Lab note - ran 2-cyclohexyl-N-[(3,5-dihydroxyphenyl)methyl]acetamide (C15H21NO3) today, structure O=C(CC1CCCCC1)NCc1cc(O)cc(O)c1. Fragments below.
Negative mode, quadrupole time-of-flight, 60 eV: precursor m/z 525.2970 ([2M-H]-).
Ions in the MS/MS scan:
#m/z;相対強度;帰属
94.0666;3;C6H8N-
95.0503;2;C6H7O-
96.0459;9;C5H6NO-
121.0290;6;C7H5O2-
138.0553;23;C7H8NO2-
140.1079;11;C8H14NO-
141.0913;5;
220.1346;22;C13H18NO2-
262.1465;100;
